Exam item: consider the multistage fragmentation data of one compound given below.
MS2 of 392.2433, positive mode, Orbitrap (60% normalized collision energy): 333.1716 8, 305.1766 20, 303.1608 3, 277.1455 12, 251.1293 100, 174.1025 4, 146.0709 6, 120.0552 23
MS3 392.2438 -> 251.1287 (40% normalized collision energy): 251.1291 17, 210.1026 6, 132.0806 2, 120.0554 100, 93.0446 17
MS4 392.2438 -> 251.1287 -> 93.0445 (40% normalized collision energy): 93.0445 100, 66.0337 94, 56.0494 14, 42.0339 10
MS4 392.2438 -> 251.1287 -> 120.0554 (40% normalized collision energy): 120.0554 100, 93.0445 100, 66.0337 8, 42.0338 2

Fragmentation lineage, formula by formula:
C23H30N5O+ -(C8H15NO)-> C15H15N4+ -(C9H9N)-> C6H6N3+
What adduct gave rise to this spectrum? [M+H]+. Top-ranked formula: C23H29N5O. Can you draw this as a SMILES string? Cc1ccc(-c2cc3c(N4CCC(C(=O)NC(C)C)CC4)nccn3n2)c(C)c1. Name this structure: 1-[2-(2,4-DIMETHYLPHENYL)PYRAZOLO[1,5-A]PYRAZIN-4-YL]-N-(PROPAN-2-YL)PIPERIDINE-4-CARBOXAMIDE.
